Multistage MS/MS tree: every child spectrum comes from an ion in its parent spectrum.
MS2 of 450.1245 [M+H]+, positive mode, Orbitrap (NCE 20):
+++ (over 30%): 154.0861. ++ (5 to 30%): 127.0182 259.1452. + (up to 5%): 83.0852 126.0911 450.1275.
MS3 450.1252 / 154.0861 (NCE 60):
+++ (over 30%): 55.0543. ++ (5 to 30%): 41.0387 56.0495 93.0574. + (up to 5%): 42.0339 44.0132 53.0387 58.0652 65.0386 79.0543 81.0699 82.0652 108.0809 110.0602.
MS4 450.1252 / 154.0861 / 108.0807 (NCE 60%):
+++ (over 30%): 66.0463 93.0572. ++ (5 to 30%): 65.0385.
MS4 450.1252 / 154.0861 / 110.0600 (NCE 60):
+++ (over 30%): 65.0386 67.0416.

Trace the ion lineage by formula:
C21H25ClN3O4S+, minus C13H13ClN2O2S gives C8H12NO2+, minus CH2O2 gives C7H10N+
C21H25ClN3O4S+, minus C13H13ClN2O2S gives C8H12NO2+, minus C2H4O gives C6H8NO+
FORMULA: C21H24ClN3O4S
SMILES: N(C(=O)C1CC(=O)NC(CC)C1)c1ccc(C)c(S(=O)(=O)Nc2ccc(Cl)cc2)c1
